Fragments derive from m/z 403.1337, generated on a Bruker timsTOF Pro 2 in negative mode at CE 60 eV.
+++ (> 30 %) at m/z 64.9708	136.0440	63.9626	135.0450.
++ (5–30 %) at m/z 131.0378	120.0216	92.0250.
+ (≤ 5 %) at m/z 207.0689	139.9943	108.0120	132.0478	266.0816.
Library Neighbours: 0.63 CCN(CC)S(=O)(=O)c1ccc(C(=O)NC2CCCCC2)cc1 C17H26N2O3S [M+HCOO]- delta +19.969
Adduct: [M-H]-
Candidate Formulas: C20H21F5O3 (-0.3 ppm), C20H24N2O5S (+0.9 ppm), C14H25N6O4PS (+3.5 ppm), C13H18F6N6O2 (+3.5 ppm); 160 CHNOPSFCl formulas within 10 ppm
Formula: C20H24N2O5S
Smiles: CCN(CC)S(=O)(=O)c1cccc(C(=O)NCc2ccc(C(=O)OC)cc2)c1
